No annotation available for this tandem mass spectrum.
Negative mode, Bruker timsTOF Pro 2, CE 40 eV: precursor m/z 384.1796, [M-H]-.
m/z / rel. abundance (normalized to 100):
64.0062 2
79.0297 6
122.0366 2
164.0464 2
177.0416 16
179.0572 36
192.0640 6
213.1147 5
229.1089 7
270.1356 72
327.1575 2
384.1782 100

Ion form [M-H]-; neutral M computed as 384.1796 + 1.0073 = 385.1869.
64 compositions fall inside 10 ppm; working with C18H23N7O3 (+1.7 ppm; RDBE 11).
How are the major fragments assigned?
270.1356 C14H16N5O-, loss of C4H6N2O2
179.0572 C7H7N4O2-, loss of C11H15N3O
177.0416 C7H5N4O2-, loss of C11H17N3O
79.0297 C4H3N2-, loss of C14H19N5O3
Substructure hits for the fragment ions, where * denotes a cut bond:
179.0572 *Nc1c(C#N)c(=O)n(C)c(=O)n1C
177.0416 *Nc1c(C#N)c(=O)n(C)c(=O)n1C
Verdict: Cc1c(C2C(CNc3c(C#N)c(=O)n(C)c(=O)n3C)CC(=O)N2C)cnn1C (formula C18H23N7O3).
